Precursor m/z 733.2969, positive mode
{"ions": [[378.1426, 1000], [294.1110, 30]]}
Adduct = [2M+Na]+
Formula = C19H21N3O4
Precursor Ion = C38H42N6NaO8+
Smiles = c12ccccc1CC(C(=O)NC1(c3noc(C)n3)CCCCC1)OC2=O
Instrument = Bruker timsTOF Pro 2
Collision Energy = 40 eV
Ccs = 258.7
